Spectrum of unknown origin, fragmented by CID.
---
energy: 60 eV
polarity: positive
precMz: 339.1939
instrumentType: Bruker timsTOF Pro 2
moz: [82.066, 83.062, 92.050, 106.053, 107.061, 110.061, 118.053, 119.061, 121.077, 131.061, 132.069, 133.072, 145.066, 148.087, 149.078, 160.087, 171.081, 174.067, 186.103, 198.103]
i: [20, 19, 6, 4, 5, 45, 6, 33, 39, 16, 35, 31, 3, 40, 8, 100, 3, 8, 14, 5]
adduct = [M+H]+
formula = C18H22N6O
smiles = c1cn(C)c(C2C(CNc3nc4ccccc4n3C)CC(=O)N2C)n1
